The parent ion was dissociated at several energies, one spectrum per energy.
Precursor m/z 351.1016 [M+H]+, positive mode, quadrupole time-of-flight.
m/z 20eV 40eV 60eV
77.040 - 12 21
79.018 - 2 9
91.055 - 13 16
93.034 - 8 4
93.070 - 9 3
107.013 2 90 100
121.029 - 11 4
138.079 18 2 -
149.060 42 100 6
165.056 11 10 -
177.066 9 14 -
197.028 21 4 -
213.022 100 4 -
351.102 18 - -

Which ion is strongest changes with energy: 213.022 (C9H9O4S+) at the low end, 107.013 (C6H3O2+) at the high end.
Fragments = 213.022 C9H9O4S+; 197.028 C9H9O3S+; 149.060 C9H9O2+; 138.079 C7H10N2O+; 121.029 C7H5O2+; 107.013 C6H3O2+; 91.055 C7H7+; 77.040 C6H5+
Formula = C16H18N2O5S
Smiles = Cc1noc(C2CC2)c1NS(=O)(=O)c1ccc2c(c1)OCCCO2
